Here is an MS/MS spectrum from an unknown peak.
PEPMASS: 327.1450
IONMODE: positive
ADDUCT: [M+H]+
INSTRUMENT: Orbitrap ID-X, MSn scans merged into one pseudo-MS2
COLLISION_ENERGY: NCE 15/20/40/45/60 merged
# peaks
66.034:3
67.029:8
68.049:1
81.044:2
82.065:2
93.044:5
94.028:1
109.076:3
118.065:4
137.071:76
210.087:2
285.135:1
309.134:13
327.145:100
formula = C17H18N4O3
smiles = c1cc(C(C)=O)ccc1NC(=O)c1cc(N2CCOCC2)ncn1
